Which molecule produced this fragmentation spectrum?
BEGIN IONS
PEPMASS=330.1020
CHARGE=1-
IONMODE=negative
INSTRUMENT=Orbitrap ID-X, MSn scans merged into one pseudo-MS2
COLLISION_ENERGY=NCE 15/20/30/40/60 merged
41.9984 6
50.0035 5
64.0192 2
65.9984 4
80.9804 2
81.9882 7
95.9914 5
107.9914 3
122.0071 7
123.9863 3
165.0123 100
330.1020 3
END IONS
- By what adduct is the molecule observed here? [M-H]-
- Formula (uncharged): C15H17N5O2S
- Tentative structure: CCn1nccc1C(=O)NCCn1c(C)nc2sccc2c1=O
